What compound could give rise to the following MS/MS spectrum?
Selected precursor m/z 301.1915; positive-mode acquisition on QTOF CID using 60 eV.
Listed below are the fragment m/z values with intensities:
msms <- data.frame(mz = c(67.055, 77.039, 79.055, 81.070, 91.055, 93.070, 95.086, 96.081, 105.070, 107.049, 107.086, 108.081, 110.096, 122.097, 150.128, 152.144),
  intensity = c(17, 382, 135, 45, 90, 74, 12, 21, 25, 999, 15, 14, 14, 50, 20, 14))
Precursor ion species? [M+H]+
MolecularFormula: C18H24N2O2
Structure, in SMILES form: O=C(NCc1ccc(O)cc1)N1CCCC2(CC=CCC2)C1
Can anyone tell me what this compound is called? N-[(4-hydroxyphenyl)methyl]-2-azaspiro[5.5]undec-8-ene-2-carboxamide
